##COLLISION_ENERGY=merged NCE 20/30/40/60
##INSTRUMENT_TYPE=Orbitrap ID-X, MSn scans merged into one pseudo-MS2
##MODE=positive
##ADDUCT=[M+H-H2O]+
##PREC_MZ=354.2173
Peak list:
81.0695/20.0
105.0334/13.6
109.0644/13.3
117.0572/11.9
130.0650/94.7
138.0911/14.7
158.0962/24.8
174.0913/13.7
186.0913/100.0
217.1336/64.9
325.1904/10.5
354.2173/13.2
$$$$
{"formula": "C21H29N3O3", "groups": "amide; secondary amine; benzene ring; piperidine", "smiles": "CC(=O)NCC12CC(C(=O)NCCc3ccccc3)(C1)C1(CCNCC1)O2"}
